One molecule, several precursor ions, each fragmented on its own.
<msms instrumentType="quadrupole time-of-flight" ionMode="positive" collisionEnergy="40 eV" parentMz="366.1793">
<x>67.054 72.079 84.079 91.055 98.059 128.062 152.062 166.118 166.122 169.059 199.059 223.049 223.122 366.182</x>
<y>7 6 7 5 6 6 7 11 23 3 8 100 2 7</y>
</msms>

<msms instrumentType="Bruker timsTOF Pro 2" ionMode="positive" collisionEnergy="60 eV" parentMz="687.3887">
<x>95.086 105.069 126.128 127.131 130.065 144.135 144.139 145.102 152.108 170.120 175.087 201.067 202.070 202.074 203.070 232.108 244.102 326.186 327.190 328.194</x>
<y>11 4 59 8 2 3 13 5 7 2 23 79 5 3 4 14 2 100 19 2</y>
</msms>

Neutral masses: 343.1901 from 366.1793 as [M+Na]+; 343.1907 from 687.3887 as [2M+H]+.
Write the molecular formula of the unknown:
C19H25N3O3
Note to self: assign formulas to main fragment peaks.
from the [M+Na]+ precursor, 223.049 C11H8N2NaO2+; 166.122 C10H16NO+; 84.079 C5H10N+; 72.079 C4H10N+; 67.054 C5H7+
Molecular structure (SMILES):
CN(CC1CCCCC1O)C(=O)NCc1cc(=O)[nH]c2ccccc12
